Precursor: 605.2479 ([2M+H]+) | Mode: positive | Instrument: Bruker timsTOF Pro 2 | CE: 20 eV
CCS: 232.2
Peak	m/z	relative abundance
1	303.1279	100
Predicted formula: C15H18N4OS. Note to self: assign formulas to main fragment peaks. 303.1279 C15H19N4OS+.
